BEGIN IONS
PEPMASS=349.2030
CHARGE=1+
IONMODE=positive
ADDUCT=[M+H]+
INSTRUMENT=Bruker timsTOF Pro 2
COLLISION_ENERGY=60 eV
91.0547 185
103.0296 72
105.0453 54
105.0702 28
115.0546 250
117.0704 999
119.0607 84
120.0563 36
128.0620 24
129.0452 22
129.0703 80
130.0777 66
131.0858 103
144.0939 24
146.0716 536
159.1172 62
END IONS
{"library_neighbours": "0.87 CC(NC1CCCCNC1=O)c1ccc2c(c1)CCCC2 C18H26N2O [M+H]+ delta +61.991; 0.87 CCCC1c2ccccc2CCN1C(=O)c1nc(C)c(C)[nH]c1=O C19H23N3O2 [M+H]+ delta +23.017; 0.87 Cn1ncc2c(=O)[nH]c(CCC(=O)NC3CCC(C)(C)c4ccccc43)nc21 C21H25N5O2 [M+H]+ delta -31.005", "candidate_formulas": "C21H24N4O (+2.0 ppm), C11H22F2N10O (+3.2 ppm), C15H26F2N4O3 (-4.5 ppm); 34 CHNOPSFCl formulas within 10 ppm", "formula": "C21H24N4O", "fragments": "146.0716 C8H8N3+, 131.0858 C10H11+, 129.0703 C10H9+, 119.0607 C7H7N2+, 117.0704 C9H9+, 115.0546 C9H7+, 103.0296 C6H3N2+, 91.0547 C7H7+", "diagnostic_ions": "91.0547 = benzyl/tropylium", "smiles": "CN(CC(=O)NC1CCC(C)(C)c2ccccc21)c1ccc(C#N)cn1"}
